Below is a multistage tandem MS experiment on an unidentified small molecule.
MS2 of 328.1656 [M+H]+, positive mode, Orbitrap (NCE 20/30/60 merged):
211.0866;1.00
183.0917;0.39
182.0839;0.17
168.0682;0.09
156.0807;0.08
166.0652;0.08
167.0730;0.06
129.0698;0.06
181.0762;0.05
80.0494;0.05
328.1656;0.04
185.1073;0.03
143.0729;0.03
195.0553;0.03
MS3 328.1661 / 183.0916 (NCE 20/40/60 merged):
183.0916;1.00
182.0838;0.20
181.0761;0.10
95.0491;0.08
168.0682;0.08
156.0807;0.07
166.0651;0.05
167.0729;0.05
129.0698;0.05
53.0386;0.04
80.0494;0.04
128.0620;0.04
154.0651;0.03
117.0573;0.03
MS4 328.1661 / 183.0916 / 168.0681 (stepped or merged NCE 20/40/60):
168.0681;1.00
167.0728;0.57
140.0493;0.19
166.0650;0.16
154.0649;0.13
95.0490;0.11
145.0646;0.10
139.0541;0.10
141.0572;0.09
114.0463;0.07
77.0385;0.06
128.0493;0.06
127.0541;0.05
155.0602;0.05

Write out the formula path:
C18H22N3O3+, minus C6H11NO3 gives C12H11N2+, minus CH3 gives C11H8N2+
FORMULA	C18H21N3O3
SMILES	O=C(NCC1COCCO1)c1cnn(-c2ccccc2)c1C1CC1
